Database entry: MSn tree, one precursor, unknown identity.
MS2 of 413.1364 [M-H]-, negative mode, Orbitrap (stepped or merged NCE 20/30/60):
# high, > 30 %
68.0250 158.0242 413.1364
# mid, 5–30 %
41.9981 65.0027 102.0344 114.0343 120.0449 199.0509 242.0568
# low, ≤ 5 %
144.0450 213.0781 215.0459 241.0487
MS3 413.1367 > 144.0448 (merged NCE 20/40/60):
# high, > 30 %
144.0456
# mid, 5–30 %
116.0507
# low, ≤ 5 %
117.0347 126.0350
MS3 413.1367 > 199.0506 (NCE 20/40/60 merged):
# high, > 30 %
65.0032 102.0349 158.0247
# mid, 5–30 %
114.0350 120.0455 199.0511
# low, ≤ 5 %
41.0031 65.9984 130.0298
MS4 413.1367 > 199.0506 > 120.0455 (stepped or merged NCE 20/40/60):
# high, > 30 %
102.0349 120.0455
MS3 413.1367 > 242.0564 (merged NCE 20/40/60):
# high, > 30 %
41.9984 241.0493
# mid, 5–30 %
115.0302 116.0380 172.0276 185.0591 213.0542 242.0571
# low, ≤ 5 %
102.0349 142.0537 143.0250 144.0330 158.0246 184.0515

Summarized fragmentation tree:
C22H17N6O3- -(C13H11N5O2)-> C9H6NO-
C22H17N6O3- -(C11H10N4O)-> C11H7N2O2-
C22H17N6O3- -(C10H9N3)-> C12H8N3O3-
Deduce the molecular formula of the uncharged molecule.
C22H18N6O3
Identify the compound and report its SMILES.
Cc1noc2nc(-c3ccco3)cc(C(=O)NCc3ccccc3Cn3cncn3)c12
